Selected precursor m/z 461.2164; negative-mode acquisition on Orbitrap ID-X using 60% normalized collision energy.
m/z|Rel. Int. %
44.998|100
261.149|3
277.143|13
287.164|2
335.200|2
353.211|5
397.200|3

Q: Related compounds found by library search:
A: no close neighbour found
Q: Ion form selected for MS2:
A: [M+HCOO]-
Q: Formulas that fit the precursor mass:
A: C18H37ClO8 (+1.2 ppm), C20H33F5OS (+2.3 ppm), C16H36N2O8S (-2.5 ppm), C24H32O6 (-4.1 ppm), C25H30F2O3 (+4.6 ppm); 51 CHNOPSFCl formulas within 5 ppm
Q: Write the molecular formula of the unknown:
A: C24H32O6
Q: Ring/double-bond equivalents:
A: 9
Q: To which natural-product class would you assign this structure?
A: Terpenoids; Steroids; Bufadienolides
Q: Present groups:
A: ketone, alcohol, steroid-type tetracycle
Q: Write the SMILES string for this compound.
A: CC12CCC(O)CC1CCC1C2C(=O)C(O)C2(C)C(c3ccc(=O)oc3)CCC12O
